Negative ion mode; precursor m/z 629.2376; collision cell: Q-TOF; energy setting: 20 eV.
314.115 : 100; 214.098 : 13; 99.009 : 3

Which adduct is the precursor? [2M-H]-. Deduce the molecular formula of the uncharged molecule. C16H17N3O4. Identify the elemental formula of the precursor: C32H33N6O8-. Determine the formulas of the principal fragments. 314.115 C16H16N3O4-; 214.098 C12H12N3O-. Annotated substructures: carboxylic acid, amide, benzene ring, pyridine. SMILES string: CCNC(=O)c1cc(NC(=O)CCC(=O)O)nc2ccccc12.
